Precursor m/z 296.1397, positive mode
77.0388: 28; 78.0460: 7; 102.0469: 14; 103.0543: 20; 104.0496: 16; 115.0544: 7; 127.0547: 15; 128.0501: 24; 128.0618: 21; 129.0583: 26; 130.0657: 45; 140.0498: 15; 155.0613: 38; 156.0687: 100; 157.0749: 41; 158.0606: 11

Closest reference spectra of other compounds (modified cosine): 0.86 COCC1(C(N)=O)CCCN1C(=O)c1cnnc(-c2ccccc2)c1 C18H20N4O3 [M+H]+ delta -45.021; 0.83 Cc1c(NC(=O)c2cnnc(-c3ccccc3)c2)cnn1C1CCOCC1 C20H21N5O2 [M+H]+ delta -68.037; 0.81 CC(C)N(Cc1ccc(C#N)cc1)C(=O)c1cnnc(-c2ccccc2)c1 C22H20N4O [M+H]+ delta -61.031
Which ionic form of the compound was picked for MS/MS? [M+H]+
Possible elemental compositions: C17H17N3O2 (+1.2 ppm), C9H18F5N3O2 (+1.7 ppm), C16H22ClNO2 (-5.0 ppm), C10H22N3O5P (+9.2 ppm); 23 CHNOPSFCl formulas within 10 ppm
Which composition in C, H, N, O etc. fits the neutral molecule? C17H17N3O2
Which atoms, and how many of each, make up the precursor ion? C17H18N3O2+
What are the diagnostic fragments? 77.0388 = phenyl
Functional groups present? amide; alcohol; benzene ring; pyrrolidine
Annotated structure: O=C(c1cnnc(-c2ccccc2)c1)N1CC(O)C2(CC2)C1
MS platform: Bruker timsTOF Pro 2
CE: 60 eV
Collision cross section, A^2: 174.9
